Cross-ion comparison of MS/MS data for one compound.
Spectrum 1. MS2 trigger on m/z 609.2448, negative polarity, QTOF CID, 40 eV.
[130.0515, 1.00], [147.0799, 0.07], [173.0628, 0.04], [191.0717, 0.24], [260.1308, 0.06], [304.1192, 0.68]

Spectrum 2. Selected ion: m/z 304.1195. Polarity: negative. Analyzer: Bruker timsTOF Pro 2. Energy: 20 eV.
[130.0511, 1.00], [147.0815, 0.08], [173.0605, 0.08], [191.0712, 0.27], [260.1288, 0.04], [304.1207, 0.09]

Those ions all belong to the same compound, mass 305.1260 from 609.2448 as [2M-H]-, 305.1268 from 304.1195 as [M-H]-.
1. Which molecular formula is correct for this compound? C16H19NO5
2. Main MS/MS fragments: from the [2M-H]- precursor, 304.1192 C16H18NO5-; 260.1308 C15H18NO3-; 191.0717 C11H11O3-; 147.0799 C10H11O-; 130.0515 C5H8NO3-
3. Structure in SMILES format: C(=O)(O)C1COCCN1C(=O)Cc1ccc2c(c1)CCCO2
